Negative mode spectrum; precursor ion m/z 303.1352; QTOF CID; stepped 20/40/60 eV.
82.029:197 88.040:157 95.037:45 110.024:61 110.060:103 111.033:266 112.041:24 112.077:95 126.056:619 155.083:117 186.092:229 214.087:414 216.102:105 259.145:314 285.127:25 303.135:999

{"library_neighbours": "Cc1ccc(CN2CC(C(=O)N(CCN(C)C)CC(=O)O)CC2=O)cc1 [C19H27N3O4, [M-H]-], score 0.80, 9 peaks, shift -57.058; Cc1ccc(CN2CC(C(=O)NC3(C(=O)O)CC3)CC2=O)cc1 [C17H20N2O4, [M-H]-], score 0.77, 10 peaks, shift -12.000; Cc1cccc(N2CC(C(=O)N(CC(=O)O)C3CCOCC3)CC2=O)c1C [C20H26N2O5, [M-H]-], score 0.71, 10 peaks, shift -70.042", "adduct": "[M-H]-", "formula": "C16H20N2O4", "fragments": "259.145 C15H19N2O2-; 214.087 C13H12NO2-; 186.092 C12H12NO-; 126.056 C6H8NO2-; 111.033 C5H5NO2-", "neutral_losses": "CO2 (carbon dioxide) to 259.145", "smiles": "CN(CC(=O)O)C(=O)C1CC(=O)N(CCc2ccccc2)C1"}
